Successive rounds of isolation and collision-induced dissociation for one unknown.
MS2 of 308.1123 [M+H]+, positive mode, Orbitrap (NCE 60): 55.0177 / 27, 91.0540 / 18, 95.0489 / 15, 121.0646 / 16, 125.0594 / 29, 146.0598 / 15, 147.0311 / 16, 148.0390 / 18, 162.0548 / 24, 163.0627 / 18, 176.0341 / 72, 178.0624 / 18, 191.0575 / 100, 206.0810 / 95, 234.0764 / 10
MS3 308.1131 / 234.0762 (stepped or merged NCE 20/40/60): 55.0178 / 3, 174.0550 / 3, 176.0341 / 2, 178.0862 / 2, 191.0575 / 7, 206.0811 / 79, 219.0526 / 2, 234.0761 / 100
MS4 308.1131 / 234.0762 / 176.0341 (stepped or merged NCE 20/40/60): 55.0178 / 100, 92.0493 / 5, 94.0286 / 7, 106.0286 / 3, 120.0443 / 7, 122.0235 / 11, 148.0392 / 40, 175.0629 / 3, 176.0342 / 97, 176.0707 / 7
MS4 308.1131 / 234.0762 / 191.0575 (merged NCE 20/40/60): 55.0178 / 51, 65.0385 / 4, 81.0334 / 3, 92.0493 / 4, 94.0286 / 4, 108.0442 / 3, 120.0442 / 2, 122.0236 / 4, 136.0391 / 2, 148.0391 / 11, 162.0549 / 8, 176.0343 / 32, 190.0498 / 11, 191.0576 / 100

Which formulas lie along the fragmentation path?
C15H18NO6+, minus C3H6O2 gives C12H12NO4+, minus C3H6O gives C9H6NO3+
C15H18NO6+, minus C3H6O2 gives C12H12NO4+, minus C2H3O gives C10H9NO3+
Formula	C15H17NO6
Smiles	CCOC(=O)c1cc(-c2c(OC)cc(OC)cc2OC)no1
